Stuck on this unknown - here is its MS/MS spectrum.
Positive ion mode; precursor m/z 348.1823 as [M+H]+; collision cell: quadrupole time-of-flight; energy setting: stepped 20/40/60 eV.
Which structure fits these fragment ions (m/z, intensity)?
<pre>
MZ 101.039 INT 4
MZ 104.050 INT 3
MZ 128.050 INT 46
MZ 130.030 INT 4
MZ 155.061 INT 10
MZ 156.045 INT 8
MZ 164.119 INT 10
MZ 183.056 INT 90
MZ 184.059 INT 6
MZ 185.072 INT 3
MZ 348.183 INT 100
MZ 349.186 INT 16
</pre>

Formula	C20H21N5O
Smiles	Cc1cc(C2CCCN(C(=O)c3cncnc3-c3ccccc3)C2)[nH]n1
